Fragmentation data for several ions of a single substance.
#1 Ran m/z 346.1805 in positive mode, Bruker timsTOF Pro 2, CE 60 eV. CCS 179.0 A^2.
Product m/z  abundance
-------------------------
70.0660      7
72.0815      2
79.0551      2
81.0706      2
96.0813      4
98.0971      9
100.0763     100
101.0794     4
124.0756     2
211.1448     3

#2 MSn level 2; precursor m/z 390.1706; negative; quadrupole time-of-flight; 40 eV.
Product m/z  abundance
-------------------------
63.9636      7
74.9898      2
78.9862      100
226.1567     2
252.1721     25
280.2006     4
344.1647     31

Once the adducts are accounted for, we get 345.1732 from 346.1805 as [M+H]+, 345.1724 from 390.1706 as [M+HCOO]-.
Elemental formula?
C15H27N3O4S
Key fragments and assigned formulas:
from the [M+H]+ precursor, 100.0763 C5H10NO+, 98.0971 C6H12N+, 96.0813 C6H10N+, 70.0660 C4H8N+
Write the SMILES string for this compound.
C1(NC(=O)N2CCCC(CN3CCOCC3)C2)CCS(=O)(=O)C1
